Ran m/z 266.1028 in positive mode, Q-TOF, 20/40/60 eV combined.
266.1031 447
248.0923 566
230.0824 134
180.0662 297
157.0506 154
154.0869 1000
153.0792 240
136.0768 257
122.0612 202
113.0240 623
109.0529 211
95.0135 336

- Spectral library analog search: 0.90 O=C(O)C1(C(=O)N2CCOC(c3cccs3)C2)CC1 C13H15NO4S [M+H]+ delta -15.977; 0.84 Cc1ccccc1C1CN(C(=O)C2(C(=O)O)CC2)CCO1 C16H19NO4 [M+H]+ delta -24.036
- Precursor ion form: [M+H]+
- Calc. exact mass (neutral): 265.0950
- Give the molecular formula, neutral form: C13H15NO5
- Present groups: carboxylic acid, amide, morpholine, furan
- Output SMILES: O=C(O)C1(C(=O)N2CCOC(c3ccco3)C2)CC1
